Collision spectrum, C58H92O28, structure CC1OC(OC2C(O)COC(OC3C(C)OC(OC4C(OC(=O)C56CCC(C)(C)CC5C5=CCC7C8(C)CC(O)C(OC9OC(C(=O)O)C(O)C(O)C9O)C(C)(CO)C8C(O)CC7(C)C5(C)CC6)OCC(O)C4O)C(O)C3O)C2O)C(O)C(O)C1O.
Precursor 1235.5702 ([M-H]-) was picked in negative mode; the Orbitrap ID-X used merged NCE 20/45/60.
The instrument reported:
strong (>30%): 71.013 [C3H3O2-] 75.008 [C2H3O3-] 85.029 [C4H5O2-] 99.008 [C4H3O3-] 113.024 [C5H5O3-]
medium (5-30%): 131.035 [C5H7O4-] 157.014 [C6H5O5-] 503.338
